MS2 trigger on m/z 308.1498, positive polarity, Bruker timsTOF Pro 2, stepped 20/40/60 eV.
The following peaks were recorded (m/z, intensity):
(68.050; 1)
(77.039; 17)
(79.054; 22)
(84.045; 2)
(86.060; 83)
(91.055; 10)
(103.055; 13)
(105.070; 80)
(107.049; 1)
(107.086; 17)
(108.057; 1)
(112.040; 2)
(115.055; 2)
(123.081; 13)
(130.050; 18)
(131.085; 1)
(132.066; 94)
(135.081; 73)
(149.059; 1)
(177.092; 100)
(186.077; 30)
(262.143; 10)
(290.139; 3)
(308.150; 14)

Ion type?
[M+H]+
Determine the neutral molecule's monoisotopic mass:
307.1420
Based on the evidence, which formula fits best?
C16H21NO5
Peak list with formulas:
177.092 C11H13O2+, 132.066 C5H10NO3+, 86.060 C4H8NO+
Substructures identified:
carboxylic acid, amide, benzene ring, morpholine
Q: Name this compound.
4-[3-(3,4-dimethylphenoxy)propanoyl]morpholine-3-carboxylic acid
Elucidated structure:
Cc1ccc(OCCC(=O)N2CCOCC2C(=O)O)cc1C
